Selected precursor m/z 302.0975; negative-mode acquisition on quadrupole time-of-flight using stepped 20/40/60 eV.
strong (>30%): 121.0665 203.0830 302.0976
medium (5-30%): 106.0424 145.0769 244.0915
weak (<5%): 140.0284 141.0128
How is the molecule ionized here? [M-H]-. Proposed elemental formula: C15H17N3O2S. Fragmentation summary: 244.0915 C13H14N3S-; 121.0665 C8H9O-. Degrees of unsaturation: 9. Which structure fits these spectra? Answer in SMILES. CCc1ccccc1OCC(=O)Nc1nnc(C2CC2)s1.
